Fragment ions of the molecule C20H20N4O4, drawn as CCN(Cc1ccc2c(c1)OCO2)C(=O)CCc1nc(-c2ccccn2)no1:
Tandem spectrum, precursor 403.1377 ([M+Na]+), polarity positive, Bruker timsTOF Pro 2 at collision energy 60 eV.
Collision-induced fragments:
<moz>77.039 105.033 128.049 135.044 137.046 156.075 195.084</moz>
<intensity>24.0 5.2 5.0 100.0 4.0 3.9 3.6</intensity>
